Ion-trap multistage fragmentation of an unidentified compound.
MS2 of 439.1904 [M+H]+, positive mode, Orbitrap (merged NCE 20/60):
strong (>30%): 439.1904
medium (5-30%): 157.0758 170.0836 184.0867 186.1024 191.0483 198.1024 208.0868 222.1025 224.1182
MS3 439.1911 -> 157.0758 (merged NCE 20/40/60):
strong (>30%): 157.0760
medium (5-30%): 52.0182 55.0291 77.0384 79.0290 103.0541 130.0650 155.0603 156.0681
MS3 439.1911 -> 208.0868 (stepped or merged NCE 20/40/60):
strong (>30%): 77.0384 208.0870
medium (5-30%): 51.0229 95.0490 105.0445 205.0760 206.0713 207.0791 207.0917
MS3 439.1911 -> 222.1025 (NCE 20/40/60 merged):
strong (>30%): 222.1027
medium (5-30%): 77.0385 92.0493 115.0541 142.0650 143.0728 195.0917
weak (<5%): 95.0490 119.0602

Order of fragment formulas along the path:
C22H27N6O2S+ -(C12H18N4O2S)-> C10H9N2+
C22H27N6O2S+ -(C9H17N3O2S)-> C13H10N3+
C22H27N6O2S+ -(C8H15N3O2S)-> C14H12N3+
What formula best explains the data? C22H26N6O2S. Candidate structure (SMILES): CCn1cc(S(=O)(=O)N2CC3CN(c4ccc(-c5ccccc5)nn4)CC3C2)nc1C.
